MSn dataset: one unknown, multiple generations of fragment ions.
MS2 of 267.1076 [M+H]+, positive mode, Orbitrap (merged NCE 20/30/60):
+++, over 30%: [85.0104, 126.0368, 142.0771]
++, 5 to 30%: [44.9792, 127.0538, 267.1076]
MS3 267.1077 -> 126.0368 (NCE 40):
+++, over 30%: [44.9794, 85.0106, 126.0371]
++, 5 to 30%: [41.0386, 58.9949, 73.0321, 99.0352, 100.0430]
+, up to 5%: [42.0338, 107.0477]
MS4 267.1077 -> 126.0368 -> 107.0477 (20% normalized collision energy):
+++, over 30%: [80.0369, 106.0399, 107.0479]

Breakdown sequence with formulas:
C12H16FN4S+ -(C6H8FN3)-> C6H8NS+
Molecular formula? C12H15FN4S. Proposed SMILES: CCc1ncnc(NCc2sc(C)nc2C)c1F.
